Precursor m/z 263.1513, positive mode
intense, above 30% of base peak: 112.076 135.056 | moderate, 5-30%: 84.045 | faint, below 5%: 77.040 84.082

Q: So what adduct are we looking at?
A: [M+H]+
Q: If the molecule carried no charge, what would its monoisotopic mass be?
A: 262.1430
Q: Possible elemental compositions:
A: C13H18N4O2 (+4.0 ppm), C13H26OS2 (+5.8 ppm), C8H19ClN8 (+7.3 ppm), C8H16F2N8 (-9.8 ppm); 10 CHNOPSFCl formulas within 10 ppm
Q: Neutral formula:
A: C13H18N4O2
Q: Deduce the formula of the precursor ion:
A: C13H19N4O2+
Q: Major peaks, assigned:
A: 135.056 C7H7N2O+, 112.076 C6H10NO+, 84.045 C4H6NO+
Q: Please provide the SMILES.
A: CCN1CC(NC(=O)c2cc3n(n2)CCC3)CC1=O
Q: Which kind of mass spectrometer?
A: Bruker timsTOF Pro 2
Q: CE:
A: 40 eV
